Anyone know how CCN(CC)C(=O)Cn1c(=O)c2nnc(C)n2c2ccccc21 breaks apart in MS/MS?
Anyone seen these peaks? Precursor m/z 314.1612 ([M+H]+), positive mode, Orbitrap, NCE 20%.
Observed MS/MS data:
- 74.096 <13> (C4H12N+)
- 135.092 <2>
- 213.077 <33> (C11H9N4O+)
- 241.072 <100> (C12H9N4O2+)
- 314.161 <38> (C16H20N5O2+)
